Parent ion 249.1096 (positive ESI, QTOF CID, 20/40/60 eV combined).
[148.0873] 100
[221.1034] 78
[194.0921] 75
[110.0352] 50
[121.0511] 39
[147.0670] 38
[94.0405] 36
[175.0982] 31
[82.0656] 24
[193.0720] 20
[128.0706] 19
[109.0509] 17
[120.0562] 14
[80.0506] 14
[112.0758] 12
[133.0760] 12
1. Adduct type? [M+H]+
2. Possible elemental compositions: C10H12N6O2 (+0.6 ppm), C7H16ClF3N4 (+3.1 ppm), C9H16F4O3 (-5.0 ppm), C12H21ClOS (+8.7 ppm); 18 CHNOPSFCl formulas within 10 ppm
3. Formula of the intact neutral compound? C10H12N6O2
4. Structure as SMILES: C1CN(c2cncc3nnnn23)CCC1C(=O)O
